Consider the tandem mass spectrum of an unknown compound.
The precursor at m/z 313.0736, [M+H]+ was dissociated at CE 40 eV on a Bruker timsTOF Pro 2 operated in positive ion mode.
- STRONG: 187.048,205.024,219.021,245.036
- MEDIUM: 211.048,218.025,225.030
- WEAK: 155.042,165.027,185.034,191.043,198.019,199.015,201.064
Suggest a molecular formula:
C13H11F3N4S
What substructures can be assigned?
nitrile, thioether, pyridine, pyrazole, trifluoromethyl
What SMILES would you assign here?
Cc1cc(C(F)(F)F)c(C#N)c(SCCn2cccn2)n1
